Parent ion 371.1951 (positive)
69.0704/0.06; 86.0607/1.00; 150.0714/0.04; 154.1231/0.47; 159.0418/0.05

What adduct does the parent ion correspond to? [M+H]+
Which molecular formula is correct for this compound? C19H25F3N2O2
Molecular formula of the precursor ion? C19H26F3N2O2+
Q: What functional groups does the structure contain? amide; tertiary amine; benzene ring; morpholine; trifluoromethyl
Suggested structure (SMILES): CN(Cc1ccccc1C(F)(F)F)C(=O)C1COCCN1CC1CCC1
Instrument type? Bruker timsTOF Pro 2
Collision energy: 60 eV
Collision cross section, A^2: 179.0
